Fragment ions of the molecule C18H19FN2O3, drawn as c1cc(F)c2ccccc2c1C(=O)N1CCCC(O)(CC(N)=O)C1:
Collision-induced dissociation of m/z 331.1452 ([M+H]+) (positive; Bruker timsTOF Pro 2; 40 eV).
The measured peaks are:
peak_mz:
96.081, 145.045, 173.041
Intensity:
5.3, 26.5, 100.0
Collision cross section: 173.4
